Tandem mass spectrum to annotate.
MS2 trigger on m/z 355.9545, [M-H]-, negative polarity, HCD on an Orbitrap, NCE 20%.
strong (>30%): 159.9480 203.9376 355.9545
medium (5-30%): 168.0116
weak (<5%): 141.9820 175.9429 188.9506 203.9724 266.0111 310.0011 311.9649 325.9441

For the [M-H]- case the neutral comes to 355.9545 + 1.0073 = 356.9618 Da.
Even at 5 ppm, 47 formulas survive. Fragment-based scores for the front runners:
C8H10Cl2N5O3PS -0.4 ppm, 96%
C13H9ClNO5PS -2.7 ppm, 99%
C14H9Cl2NO4S -3.2 ppm, 97%
Result: C14H9Cl2NO4S (-3.2 ppm, RDBE 10). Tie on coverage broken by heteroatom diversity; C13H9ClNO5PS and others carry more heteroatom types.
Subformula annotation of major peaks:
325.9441 C13H6Cl2NO3S-, loss of formaldehyde (CH2O)
188.9506 C7H3Cl2O2-, loss of C7H5NO2S
168.0116 C7H6NO2S-, loss of C7H2Cl2O2
Matched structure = Dotinurad, C14H9Cl2NO4S, O=C(c1cc(Cl)c(O)c(Cl)c1)N1CS(=O)(=O)c2ccccc21
